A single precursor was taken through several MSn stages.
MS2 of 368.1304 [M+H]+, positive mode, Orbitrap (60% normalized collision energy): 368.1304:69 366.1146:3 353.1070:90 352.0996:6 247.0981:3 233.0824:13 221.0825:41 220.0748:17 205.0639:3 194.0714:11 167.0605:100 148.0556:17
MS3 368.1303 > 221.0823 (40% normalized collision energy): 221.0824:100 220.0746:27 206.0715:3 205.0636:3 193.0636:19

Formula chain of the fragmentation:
C22H15FN5+ -(C9H6FN)-> C13H9N4+
FORMULA	C22H14FN5
SMILES	Cc1[nH]c2ccc(F)cc2c1-c1nc2c3cccnc3c3ncccc3c2[nH]1
